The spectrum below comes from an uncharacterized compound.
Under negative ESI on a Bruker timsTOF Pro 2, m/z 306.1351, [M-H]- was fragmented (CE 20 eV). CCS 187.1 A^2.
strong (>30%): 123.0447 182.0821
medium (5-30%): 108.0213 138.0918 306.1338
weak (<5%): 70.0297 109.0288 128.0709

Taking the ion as [M-H]-, the neutral mass is 306.1351 + 1.0073 = 307.1424 Da.
We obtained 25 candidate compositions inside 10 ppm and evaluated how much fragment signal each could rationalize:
C9H21N7O3S -0.9 ppm, 100%
C16H21NO5 +1.3 ppm, 100%
C13H22FNO6 -2.4 ppm, 100%
Result: C16H21NO5 (+1.3 ppm, RDBE 7). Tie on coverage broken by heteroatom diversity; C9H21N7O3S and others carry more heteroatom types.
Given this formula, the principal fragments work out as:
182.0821 C9H12NO3-, loss of C7H8O2
138.0918 C8H12NO-, loss of C8H8O4
123.0447 C7H7O2-, loss of C9H13NO3
108.0213 C6H4O2-, loss of C10H16NO3
Explained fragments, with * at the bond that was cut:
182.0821 *CCC(=O)N1CCC(C)(C(=O)O)C1
138.0918 *CCC(=O)N1CCC(*)(C)C1
123.0447 *Oc1ccccc1OC
108.0213 *Oc1ccccc1O*
With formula C16H21NO5, the structure that explains the spectrum is O(CCC(=O)N1CCC(C)(C(=O)O)C1)c1ccccc1OC.
